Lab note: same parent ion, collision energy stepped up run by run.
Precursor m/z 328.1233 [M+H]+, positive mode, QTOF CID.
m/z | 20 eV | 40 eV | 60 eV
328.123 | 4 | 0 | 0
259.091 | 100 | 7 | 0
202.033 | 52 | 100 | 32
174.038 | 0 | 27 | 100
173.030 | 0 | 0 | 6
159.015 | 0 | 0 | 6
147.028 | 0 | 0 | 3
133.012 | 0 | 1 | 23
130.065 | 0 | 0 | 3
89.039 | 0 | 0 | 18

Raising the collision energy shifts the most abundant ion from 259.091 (C14H15N2OS+) to 174.038 (C10H8NS+).
Neutral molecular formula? C16H17N5OS
Report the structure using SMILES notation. Cc1nc(-c2ccc(C(=O)NCCCn3cncn3)cc2)cs1
